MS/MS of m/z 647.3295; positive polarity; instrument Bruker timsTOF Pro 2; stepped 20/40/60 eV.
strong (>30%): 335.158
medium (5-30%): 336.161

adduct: [2M+Na]+
neutral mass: 312.1699
formula: C16H20N6O
precursor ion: C32H40N12NaO2+
fragments: 335.158 C16H20N6NaO+
